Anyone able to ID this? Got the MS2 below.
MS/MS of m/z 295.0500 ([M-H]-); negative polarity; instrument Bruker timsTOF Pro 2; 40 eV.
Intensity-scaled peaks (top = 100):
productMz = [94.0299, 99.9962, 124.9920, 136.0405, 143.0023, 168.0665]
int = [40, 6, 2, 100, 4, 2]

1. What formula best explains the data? C13H13ClN2O4
2. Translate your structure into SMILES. COC(=O)c1cc(CNC(=O)c2cc(Cl)c[nH]2)oc1C
3. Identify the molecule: methyl 5-{[(4-chloro-1H-pyrrol-2-yl)formamido]methyl}-2-methylfuran-3-carboxylate
